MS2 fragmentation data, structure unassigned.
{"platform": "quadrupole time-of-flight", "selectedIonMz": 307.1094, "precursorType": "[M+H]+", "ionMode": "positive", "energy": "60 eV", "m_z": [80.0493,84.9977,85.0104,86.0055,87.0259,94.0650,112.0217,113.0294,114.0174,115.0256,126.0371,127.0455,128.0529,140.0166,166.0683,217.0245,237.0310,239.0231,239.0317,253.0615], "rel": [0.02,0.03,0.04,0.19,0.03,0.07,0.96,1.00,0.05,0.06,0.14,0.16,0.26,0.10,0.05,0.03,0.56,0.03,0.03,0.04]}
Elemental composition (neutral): C13H17F3N2OS
Can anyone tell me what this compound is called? N-(cyclopropylmethyl)-2-(propan-2-yl)-N-(2,2,2-trifluoroethyl)-1,3-thiazole-5-carboxamide
Elucidated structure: CC(C)c1ncc(C(=O)N(CC2CC2)CC(F)(F)F)s1
